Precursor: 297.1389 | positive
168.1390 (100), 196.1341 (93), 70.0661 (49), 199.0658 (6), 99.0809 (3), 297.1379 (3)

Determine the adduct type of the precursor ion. [M+H]+
Candidate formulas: C13H20N4O2S (+3.1 ppm), C12H24O6S (+7.6 ppm), C16H22FO2P (-8.5 ppm); 28 CHNOPSFCl formulas within 10 ppm
Give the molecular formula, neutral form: C13H20N4O2S
Hallmark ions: 70.0661 = pyrrolinium (proline/pyrrolidine immonium)
Top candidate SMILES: CC(C)(C)CC(=O)N1CCCC1C(=O)Nc1nncs1
Name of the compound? 1-(3,3-dimethylbutanoyl)-N-(1,3,4-thiadiazol-2-yl)pyrrolidine-2-carboxamide
Instrument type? Bruker timsTOF Pro 2
Which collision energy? 20 eV
Collision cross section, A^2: 167.8
